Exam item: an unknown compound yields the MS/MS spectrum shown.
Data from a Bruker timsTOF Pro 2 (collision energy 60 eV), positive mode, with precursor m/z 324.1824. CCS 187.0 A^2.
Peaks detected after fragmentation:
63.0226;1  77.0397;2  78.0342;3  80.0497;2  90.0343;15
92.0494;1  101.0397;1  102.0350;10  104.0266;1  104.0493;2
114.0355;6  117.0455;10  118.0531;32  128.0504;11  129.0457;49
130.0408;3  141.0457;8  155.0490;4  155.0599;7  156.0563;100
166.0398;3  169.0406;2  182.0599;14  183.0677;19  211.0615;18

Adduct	[M+H]+
Formula	C18H21N5O
Smiles	CC(C)C1CCCN1C(=O)c1ccc(-n2ncc(C#N)c2N)cc1
